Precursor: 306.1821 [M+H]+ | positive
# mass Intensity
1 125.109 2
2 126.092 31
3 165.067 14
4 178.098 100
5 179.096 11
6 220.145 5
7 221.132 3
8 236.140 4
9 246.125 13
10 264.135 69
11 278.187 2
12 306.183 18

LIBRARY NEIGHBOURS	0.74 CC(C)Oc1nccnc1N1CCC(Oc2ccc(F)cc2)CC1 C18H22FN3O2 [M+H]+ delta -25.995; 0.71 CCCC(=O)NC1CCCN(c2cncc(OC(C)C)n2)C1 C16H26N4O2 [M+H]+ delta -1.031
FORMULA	C16H23N3O3
FRAGMENTS	264.135 C13H18N3O3+, 246.125 C13H16N3O2+, 236.140 C12H18N3O2+, 220.145 C12H18N3O+, 178.098 C9H12N3O+, 165.067 C8H9N2O2+, 126.092 C7H12NO+
NEUTRAL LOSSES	C3H6 (propene) to 264.135
RDBE	7
GROUPS	amide, lactam, pyridine, piperazine
SMILES	CN1CCN(C(=O)c2cccc(OC(C)C)n2)C(C)(C)C1=O
INSTRUMENT	Bruker timsTOF Pro 2
COLLISION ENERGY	20 eV
CCS	178.4
